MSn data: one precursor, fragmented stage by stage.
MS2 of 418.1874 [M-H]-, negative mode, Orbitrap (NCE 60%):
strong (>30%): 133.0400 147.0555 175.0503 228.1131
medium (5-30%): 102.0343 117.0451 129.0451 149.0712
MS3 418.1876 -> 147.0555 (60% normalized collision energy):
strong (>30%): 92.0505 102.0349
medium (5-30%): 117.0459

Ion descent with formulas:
C23H24N5O3- -(C15H17N3O2)-> C8H7N2O-
Q: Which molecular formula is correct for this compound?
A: C23H25N5O3
Q: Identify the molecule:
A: N-(4-ACETAMIDOPHENYL)-2-[3-(PIPERIDINE-1-CARBONYL)-1H-INDAZOL-1-YL]ACETAMIDE
Q: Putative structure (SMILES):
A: CC(=O)Nc1ccc(NC(=O)Cn2nc(C(=O)N3CCCCC3)c3ccccc32)cc1
